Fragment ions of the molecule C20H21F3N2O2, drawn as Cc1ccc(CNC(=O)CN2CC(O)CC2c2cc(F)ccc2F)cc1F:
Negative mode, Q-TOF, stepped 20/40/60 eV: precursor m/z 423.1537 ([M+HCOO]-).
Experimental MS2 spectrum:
strong (>30%): 207.0940 [C11H12FN2O-] 377.1497 [C20H20F3N2O2-]
medium (5-30%): 180.0821
weak (<5%): 176.0547 297.1201 [C18H15F2N2-] 339.1269
Ion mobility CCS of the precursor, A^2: 195.2
